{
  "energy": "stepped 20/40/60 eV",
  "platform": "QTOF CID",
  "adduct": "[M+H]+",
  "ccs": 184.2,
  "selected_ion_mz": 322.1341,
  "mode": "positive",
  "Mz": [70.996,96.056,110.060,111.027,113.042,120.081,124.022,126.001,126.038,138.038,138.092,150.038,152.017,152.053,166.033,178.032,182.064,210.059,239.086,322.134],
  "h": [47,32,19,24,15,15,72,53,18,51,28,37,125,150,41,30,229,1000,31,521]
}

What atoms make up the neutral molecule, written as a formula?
C14H19N5O2S
Inferred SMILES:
Cc1nc(C2CCCOC2)sc1C(=O)NCc1nncn1C
